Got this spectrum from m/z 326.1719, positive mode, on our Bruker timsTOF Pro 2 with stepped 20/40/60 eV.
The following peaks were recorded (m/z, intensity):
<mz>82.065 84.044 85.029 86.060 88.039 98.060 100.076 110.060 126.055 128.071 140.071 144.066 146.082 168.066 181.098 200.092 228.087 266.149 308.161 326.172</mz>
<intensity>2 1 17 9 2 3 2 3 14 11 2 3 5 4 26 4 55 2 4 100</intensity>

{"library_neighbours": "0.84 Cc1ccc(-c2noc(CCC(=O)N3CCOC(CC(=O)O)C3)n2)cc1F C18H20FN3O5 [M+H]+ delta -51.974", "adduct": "[M+H]+", "candidate_formulas": "C18H22F3NO (-2.2 ppm), C15H23N3O5 (+2.6 ppm), C15H23F4NO2 (-5.7 ppm); 29 CHNOPSFCl formulas within 10 ppm", "formula": "C15H23N3O5", "fragments": "181.098 C9H13N2O2+, 128.071 C6H10NO2+, 126.055 C6H8NO2+, 86.060 C4H8NO+, 85.029 C4H5O2+", "smiles": "CC(C)(C)c1noc(CCC(=O)N2CCOC(CC(=O)O)C2)n1"}
